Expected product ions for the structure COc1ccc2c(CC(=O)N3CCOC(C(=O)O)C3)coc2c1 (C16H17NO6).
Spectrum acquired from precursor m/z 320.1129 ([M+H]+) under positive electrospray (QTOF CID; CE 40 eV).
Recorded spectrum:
**abundant (above 30% of base peak)** 161.060 [C10H9O2+]
**less abundant (5-30%)** 86.060 [C4H8NO+], 116.062 [C9H8+], 130.051 [C5H8NO3+], 132.066 [C5H10NO3+], 133.066 [C9H9O+]
**low abundance (below 5%)** 118.041 [C8H6O+], 146.036 [C9H6O2+]
